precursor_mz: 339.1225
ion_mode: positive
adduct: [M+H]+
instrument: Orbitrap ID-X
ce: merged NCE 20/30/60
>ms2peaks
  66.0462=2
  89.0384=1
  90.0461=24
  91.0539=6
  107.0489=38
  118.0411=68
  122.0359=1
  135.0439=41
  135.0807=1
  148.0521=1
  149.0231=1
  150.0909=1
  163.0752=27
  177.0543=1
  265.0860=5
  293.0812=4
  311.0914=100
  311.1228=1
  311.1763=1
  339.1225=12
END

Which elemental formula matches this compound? C20H18O5
Resolved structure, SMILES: CCOC(=O)c1ccc(COc2ccc3c(C)cc(=O)oc3c2)cc1
